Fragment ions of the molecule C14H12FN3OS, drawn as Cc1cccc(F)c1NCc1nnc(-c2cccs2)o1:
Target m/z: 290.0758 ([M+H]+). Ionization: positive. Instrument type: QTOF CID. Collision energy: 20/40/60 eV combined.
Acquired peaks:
91.0549 18
110.0068 4
110.9905 15
117.0580 7
118.0651 4 C8H8N+
138.0721 100 C8H9FN+
153.0122 18 C6H5N2OS+
CCS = 166.8
